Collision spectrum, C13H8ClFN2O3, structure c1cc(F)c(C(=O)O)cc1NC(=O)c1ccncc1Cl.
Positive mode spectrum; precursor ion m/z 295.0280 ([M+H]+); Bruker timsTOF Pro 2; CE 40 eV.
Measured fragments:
78.0342	0.332 (C5H4N+)
111.9956	0.375
113.0035	0.710
114.0110	0.456 (C5H5ClN+)
130.0068	0.093
139.0196	0.051 (C7H4FO2+)
139.9905	1.000
186.0585	0.072
213.0460	0.076 (C12H6FN2O+)
249.0235	0.107 (C12H7ClFN2O+)
277.0181	0.305 (C13H7ClFN2O2+)
Ion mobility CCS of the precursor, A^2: 160.6
